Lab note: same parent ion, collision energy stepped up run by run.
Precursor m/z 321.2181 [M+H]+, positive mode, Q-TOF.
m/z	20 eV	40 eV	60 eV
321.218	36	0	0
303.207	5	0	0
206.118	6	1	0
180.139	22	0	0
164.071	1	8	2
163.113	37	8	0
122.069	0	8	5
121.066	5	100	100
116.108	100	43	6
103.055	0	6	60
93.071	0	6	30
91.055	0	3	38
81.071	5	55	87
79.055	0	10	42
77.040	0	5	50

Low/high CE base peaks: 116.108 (C6H14NO+) / 121.066 (C8H9O+).
Question: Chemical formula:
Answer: C18H28N2O3
Question: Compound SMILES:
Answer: CC(C)Oc1ccc(CCNC(=O)NC2CCC(CO)C2)cc1
